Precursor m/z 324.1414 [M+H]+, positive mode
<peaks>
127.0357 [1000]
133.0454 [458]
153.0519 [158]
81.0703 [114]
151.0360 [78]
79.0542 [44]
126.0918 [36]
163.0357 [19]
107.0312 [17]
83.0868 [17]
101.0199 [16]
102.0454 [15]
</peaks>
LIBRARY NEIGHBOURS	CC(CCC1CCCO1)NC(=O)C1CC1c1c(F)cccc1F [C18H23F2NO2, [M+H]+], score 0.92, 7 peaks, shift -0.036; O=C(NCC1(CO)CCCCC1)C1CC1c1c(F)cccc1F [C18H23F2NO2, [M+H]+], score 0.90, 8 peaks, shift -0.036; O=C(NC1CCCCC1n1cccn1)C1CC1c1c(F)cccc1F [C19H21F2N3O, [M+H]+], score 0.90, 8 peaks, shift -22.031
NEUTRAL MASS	323.1333
FORMULA	C17H19F2NO3
FRAGMENTS	153.0519 C9H7F2+; 151.0360 C9H5F2+; 133.0454 C9H6F+; 127.0357 C7H5F2+; 81.0703 C6H9+
SMILES	c1cc(F)c(C2CC2C(=O)NC2CCC(C(=O)O)CC2)c(F)c1
INSTRUMENT	Bruker timsTOF Pro 2
COLLISION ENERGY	60 eV
CCS	174.6
